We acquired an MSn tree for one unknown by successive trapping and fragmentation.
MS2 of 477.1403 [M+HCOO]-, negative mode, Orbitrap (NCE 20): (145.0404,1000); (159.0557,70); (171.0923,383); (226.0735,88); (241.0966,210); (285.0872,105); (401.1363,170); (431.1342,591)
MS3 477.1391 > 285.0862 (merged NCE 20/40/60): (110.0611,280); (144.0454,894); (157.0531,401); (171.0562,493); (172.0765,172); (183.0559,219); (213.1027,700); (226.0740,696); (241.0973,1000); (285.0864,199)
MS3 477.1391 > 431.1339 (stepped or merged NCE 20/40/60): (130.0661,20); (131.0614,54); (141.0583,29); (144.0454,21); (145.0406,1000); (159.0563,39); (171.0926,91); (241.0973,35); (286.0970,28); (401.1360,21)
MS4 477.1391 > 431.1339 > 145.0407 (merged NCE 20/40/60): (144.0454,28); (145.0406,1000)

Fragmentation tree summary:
C24H21N4O7- -(C9H8N2O3)-> C15H13N2O4-
C24H21N4O7- -(CH2O2)-> C23H19N4O5- -(C15H14N2O4)-> C8H5N2O-
{"formula": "C23H20N4O5", "class": "Organic acids and derivatives > Carboxylic acids and derivatives > Amino acids, peptides, and analogues", "np_class": "Alkaloids > Anthranilic acid alkaloids > Quinazoline alkaloids", "name": "Tryptoquivaline G", "smiles": "c12ccccc1c(=O)n(C1CC3(OC1=O)c1ccccc1N1C(=O)C(C)(C)N(O)C13)cn2"}
